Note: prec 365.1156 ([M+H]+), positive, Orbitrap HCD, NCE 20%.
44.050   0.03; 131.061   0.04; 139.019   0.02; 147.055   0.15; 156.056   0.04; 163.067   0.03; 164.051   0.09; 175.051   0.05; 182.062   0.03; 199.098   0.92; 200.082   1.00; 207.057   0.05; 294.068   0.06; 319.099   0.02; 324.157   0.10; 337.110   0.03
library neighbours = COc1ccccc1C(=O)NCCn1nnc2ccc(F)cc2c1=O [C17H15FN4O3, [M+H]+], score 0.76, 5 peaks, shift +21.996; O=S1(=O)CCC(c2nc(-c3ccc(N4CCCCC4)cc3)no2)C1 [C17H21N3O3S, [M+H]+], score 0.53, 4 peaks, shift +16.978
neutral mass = 364.1084
formula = C18H13FN6O2
smiles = O=C(NCCn1nnc2ccc(F)cc2c1=O)c1cnc2ccccc2n1
